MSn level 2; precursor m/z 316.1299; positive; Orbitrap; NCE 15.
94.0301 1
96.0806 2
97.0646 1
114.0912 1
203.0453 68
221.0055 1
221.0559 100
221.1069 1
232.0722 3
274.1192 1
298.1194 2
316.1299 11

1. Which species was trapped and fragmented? [M+H]+
2. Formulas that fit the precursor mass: C17H13N7 (-2.0 ppm), C16H17N3O4 (+2.3 ppm), C10H19F2N3O6 (-5.0 ppm), C11H18ClN7O2 (+5.0 ppm); 21 CHNOPSFCl formulas within 5 ppm
3. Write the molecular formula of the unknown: C16H17N3O4
4. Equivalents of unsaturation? 10
5. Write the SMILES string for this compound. C12(O)CC1CCN(C(=O)c1c(C)nc(-c3ccco3)[nH]c1=O)C2
